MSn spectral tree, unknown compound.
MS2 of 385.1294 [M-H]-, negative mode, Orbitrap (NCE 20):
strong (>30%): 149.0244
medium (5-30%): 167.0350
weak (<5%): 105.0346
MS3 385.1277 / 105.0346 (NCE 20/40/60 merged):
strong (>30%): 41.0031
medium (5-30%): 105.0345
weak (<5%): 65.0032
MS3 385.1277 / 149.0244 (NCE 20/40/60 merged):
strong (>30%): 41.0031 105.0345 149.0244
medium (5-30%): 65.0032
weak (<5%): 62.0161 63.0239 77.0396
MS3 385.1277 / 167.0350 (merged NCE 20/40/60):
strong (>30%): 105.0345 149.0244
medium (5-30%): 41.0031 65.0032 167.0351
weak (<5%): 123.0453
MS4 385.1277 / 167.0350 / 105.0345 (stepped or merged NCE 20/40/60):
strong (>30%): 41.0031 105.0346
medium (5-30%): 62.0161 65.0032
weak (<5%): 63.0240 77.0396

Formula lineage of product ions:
C21H21O7-, minus C14H16O6 gives C7H5O-
C21H21O7-, minus C13H16O4 gives C8H5O3-
C21H21O7-, minus C13H14O3 gives C8H7O4-, minus CH2O3 gives C7H5O-
formula	C21H22O7
class	Benzenoids > Benzene and substituted derivatives > Benzoic acids and derivatives
np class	Polyketides / Chromanes / Azaphilones
smiles	CC=CC1=CC2=CC(=O)C(C)(O)C(OC(=O)c3c(C)cc(O)cc3O)C2CO1
reported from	Talaromyces pinophilus, Penicillium aculeatum
